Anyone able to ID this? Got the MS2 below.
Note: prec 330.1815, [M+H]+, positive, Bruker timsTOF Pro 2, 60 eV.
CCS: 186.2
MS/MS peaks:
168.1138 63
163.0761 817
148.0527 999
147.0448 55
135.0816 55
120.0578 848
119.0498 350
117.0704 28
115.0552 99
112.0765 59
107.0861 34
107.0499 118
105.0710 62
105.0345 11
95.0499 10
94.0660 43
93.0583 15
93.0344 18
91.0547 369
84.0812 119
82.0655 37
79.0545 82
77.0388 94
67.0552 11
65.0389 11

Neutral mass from [M+H]+: 330.1815 - 1.0073 = 329.1742 Da.
There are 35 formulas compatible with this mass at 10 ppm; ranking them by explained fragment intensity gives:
C18H23N3O3 +0.9 ppm, 100%
C11H23N9OS -1.2 ppm, 100%
C14H19N9O +9.0 ppm, 100%
Fragment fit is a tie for C18H23N3O3 and C14H19N9O. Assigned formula C18H23N3O3 (+0.9 ppm, RDBE 9).
What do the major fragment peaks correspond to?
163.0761 C10H11O2+, loss of C8H13N3O
148.0527 C7H6N3O+, loss of C11H18O2
120.0578 C6H6N3+, loss of C12H18O3
119.0498 C8H7O+, loss of C10H17N3O2
91.0547 C7H7+, loss of C11H17N3O3; benzyl/tropylium
Explained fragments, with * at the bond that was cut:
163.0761 *C(=O)c1ccc(C(C)C)cc1O
148.0527 *c1noc(C2CCN(*)CC2)n1
Result: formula C18H23N3O3, SMILES Cc1noc(C2CCN(C(=O)c3ccc(C(C)C)cc3O)CC2)n1
